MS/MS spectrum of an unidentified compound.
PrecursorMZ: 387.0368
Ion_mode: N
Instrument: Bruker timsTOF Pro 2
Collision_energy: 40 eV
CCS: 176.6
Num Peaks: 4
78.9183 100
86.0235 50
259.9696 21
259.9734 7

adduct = [M-H]-
neutral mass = 388.0434
precursor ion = C15H17BrFN2O4-
fragments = 259.9734 C9H8BrFNO2-, 259.9696 C12H7BrNO-, 86.0235 C3H4NO2-, 78.9183 Br-
diagnostic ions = 78.9183 = bromide
formula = C15H18BrFN2O4
rdbe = 7
groups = carboxylic acid; amide; tertiary amine; benzene ring; morpholine; aryl fluoride; aryl bromide
smiles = OC(=O)CN(C)CC1CN(C(=O)c2cc(Br)ccc2F)CCO1
